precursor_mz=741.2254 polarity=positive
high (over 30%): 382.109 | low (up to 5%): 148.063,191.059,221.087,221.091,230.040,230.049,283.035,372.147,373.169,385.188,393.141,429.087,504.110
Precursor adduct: [2M+Na]+
Which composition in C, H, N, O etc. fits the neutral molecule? C17H15F2N5O2
Annotation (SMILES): Cn1ncc2c(=O)n(CC(=O)N3CCc4c(F)ccc(F)c4C3)cnc21
Instrument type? Bruker timsTOF Pro 2
CE: 40 eV
Collision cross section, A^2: 253.0
